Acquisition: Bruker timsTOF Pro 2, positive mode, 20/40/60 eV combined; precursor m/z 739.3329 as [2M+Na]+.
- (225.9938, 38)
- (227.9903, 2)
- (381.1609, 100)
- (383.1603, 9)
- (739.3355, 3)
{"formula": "C20H26N2O2S", "fragments": "381.1609 C20H26N2NaO2S+, 225.9938 C10H5NNaO2S+", "smiles": "CC(C)CN(C(=O)c1ccc(-c2cccs2)[nH]c1=O)C1CCCCC1"}
